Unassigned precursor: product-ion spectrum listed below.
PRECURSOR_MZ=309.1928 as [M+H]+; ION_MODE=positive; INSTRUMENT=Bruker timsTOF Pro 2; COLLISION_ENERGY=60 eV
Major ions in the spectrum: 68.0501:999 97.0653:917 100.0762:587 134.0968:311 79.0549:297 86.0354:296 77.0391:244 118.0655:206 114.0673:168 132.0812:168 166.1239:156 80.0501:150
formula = C15H24N4O3
smiles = C(C)n1c(C2CC(OC)CN2CC2=CCCOC2)n[nH]c1=O
